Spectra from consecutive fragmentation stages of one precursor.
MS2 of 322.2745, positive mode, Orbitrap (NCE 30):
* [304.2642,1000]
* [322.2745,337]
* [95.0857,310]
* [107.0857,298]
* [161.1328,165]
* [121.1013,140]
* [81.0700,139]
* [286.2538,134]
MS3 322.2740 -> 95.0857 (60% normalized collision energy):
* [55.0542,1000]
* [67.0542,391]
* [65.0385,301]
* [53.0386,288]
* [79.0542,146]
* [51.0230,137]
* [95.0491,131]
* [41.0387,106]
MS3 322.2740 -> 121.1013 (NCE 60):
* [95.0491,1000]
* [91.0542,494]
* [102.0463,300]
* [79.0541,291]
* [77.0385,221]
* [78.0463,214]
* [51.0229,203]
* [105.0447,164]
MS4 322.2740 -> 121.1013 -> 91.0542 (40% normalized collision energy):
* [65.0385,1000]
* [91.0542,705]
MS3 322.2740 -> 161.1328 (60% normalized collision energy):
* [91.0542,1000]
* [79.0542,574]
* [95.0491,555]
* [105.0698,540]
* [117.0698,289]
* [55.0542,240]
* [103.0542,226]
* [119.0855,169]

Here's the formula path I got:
C20H36NO2+ -(C13H25NO2)-> C7H11+
C20H36NO2+ -(C11H23NO2)-> C9H13+ -(C2H6)-> C7H7+
C20H36NO2+ -(C8H19NO2)-> C12H17+
1. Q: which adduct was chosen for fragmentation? [M+H]+
2. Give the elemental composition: C20H35NO2
3. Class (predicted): Organic oxygen compounds / Organooxygen compounds
4. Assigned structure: C=C1CCC2C(CN)C(C3(C)CCC(O)CC3CO)CCC12C
5. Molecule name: rosiptor
